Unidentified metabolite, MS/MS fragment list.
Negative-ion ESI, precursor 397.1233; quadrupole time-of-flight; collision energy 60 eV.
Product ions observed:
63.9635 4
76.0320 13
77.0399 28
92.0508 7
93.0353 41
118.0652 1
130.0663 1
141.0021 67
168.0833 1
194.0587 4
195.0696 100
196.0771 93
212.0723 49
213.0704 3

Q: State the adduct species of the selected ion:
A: [M-H]-
Q: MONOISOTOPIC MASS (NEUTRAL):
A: 398.1300
Q: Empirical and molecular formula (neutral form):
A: C21H22N2O4S
Q: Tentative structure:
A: O=S(=O)(c1ccc(C(=O)Nc2ccccc2)cc1)N1CC2CC3CC2C1C3O
